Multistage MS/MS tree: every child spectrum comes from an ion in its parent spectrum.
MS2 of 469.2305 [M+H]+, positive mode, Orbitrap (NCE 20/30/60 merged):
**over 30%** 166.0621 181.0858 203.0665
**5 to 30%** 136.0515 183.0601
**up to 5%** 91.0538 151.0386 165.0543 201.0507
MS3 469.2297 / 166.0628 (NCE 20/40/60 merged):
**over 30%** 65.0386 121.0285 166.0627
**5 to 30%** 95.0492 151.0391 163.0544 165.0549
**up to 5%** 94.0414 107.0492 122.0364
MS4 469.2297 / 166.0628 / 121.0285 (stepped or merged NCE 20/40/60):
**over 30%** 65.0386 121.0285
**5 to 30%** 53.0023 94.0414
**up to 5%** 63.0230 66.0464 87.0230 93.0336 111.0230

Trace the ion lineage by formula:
C27H31F2N2O3+, minus C18H21F2N2 gives C9H10O3+, minus C2H5O gives C7H5O2+
- Formula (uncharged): C27H30F2N2O3
- SMILES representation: COc1ccc(CN2CCN(C(c3ccc(F)cc3)c3ccc(F)cc3)CC2)c(OC)c1OC
- Which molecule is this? lomerizine
